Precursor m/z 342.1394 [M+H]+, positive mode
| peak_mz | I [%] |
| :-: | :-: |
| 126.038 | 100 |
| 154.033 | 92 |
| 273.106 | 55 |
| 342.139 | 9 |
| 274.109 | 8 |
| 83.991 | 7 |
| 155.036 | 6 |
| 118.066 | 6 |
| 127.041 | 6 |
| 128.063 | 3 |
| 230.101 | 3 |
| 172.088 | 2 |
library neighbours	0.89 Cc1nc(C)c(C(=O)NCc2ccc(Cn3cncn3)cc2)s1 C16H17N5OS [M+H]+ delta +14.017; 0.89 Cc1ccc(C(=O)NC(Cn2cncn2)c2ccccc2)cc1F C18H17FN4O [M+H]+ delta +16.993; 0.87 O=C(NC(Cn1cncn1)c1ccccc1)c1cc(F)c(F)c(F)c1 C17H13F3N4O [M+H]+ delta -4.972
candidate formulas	C12H14F3N9 (-0.9 ppm), C9H21ClFN9S (+2.4 ppm), C17H25ClNO2P (+2.9 ppm), C17H19N5OS (+3.2 ppm), C14H29ClNO2PS (-7.0 ppm); 54 CHNOPSFCl formulas within 10 ppm
formula	C17H19N5OS
fragments	273.106 C15H17N2OS+; 154.033 C7H8NOS+; 126.038 C6H8NS+; 118.066 C8H8N+; 83.991 C3H2NS+
groups	amide; benzene ring; thiazole
smiles	CCCc1ncc(C(=O)NCc2ccccc2Cn2cncn2)s1
instrument	Bruker timsTOF Pro 2
collision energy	20/40/60 eV combined
